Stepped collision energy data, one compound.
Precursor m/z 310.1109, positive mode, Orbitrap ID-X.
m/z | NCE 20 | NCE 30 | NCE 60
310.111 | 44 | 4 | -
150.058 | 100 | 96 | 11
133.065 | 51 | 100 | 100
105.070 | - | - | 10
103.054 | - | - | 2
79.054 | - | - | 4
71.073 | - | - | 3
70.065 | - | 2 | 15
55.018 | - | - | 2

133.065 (C9H9O+) becomes the base peak at high energy, while 150.058 (C5H12NO2S+) holds that role at low energy.
Question: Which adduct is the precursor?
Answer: [M+H]+
Question: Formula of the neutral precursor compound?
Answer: C15H19NO4S
Question: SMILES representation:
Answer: O=S(C)(=O)C1CCN(C(=O)Cc2ccc3c(c2)CCO3)C1
